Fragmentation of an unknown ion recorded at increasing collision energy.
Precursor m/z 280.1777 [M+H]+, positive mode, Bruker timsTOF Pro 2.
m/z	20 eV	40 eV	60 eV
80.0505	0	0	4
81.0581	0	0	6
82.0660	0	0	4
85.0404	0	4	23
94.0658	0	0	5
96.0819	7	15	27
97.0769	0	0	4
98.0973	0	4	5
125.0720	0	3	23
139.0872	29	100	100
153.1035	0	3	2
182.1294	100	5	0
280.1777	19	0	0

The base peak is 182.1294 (C9H16N3O+) when the collision energy is low and 139.0872 (C7H11N2O+) when it is high.
Major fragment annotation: 182.1294 C9H16N3O+; 139.0872 C7H11N2O+; 125.0720 C6H9N2O+; 96.0819 C6H10N+; 85.0404 C3H5N2O+. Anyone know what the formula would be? C13H21N5O2. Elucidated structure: C1(=O)NCCN1C1CCN(Cc2nc(CC)no2)CC1.
